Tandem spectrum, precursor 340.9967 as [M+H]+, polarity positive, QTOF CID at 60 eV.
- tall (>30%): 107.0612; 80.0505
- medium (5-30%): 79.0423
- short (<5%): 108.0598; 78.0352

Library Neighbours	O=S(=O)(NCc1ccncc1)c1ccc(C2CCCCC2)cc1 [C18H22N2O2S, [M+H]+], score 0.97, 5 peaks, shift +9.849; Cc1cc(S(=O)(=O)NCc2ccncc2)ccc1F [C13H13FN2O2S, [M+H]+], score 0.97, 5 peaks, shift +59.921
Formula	C13H13BrN2O2S
Smiles	Cc1cc(Br)ccc1S(=O)(=O)NCc1ccncc1
Name	4-bromo-2-methyl-N-[(pyridin-4-yl)methyl]benzene-1-sulfonamide
